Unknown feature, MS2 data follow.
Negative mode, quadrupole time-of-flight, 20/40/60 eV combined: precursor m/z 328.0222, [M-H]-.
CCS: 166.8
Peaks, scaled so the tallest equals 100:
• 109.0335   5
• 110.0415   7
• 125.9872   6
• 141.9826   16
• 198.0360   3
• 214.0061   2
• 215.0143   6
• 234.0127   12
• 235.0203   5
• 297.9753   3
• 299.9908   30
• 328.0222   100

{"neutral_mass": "329.0289", "precursor_ion": "C14H12ClFNO3S-", "fragments": "299.9908 C12H8ClFNO3S-; 297.9753 C12H6ClFNO3S-; 125.9872 C6H3ClO-; 110.0415 C6H5FN-", "neutral_losses": "C2H4 (ethylene) to 299.9908", "formula": "C14H13ClFNO3S", "rdbe": "8", "groups": "aniline nitrogen; sulfonamide; benzene ring; aryl fluoride; aryl chloride", "smiles": "CCOc1ccc(Cl)cc1S(=O)(=O)Nc1ccc(F)cc1"}
